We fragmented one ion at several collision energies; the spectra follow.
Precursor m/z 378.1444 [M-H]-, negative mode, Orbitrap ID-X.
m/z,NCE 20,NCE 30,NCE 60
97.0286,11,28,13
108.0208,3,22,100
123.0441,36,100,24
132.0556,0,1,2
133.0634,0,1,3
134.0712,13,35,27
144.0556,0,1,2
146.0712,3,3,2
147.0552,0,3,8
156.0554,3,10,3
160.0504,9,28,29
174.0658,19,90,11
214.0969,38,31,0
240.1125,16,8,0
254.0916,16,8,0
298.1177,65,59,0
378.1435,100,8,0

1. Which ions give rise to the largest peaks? 298.1177 C16H16N3O3-, 254.0916 C14H12N3O2-, 240.1125 C14H14N3O-, 214.0969 C12H12N3O-, 174.0658 C9H8N3O-, 160.0504 C8H6N3O-, 134.0712 C7H8N3-, 123.0441 C7H7O2-
2. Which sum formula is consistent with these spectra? C21H21N3O4
3. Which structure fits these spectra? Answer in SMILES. COc1ccccc1OCC(=O)Nc1c(C#N)c(C)c(C)n1Cc1ccco1
